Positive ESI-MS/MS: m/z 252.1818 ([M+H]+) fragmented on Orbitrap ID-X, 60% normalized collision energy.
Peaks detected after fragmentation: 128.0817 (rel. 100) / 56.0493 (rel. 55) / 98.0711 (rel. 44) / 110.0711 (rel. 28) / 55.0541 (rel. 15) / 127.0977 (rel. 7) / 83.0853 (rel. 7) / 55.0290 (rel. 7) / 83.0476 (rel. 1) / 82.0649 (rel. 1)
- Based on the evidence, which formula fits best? C12H21N5O
- What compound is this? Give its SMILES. C(=O)(NCc1nc(CC)n[nH]1)NC1(C)CCCC1
